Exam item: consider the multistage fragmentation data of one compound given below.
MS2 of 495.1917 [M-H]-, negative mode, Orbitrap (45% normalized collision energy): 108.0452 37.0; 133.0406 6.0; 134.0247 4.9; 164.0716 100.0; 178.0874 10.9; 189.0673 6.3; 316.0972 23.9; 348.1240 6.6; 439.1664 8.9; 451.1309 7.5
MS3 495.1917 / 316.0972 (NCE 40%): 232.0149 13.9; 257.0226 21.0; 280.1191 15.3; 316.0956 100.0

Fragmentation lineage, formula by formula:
C25H28ClN6O3-, minus C10H13NO2 gives C15H15ClN5O-
{"formula": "C25H29ClN6O3", "smiles": "CCC(=O)Nc1cccc(Oc2nc(Nc3ccc(N4CCN(C)CC4)cc3OC)ncc2Cl)c1"}
